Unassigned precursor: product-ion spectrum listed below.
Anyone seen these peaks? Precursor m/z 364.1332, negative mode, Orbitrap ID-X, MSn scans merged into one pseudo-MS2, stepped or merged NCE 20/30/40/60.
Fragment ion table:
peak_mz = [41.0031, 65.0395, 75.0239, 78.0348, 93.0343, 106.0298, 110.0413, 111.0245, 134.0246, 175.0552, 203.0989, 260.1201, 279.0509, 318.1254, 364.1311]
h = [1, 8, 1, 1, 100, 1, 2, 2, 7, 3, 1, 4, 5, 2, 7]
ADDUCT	[M+HCOO]-
NEUTRAL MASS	319.1354
FORMULA	C16H21N3O2S
RDBE	8
SMILES	CN(C1CCN(Cc2ccc(C#N)cc2)C1)S(=O)(=O)C1CC1
NAME	N-{1-[(4-cyanophenyl)methyl]pyrrolidin-3-yl}-N-methylcyclopropanesulfonamide
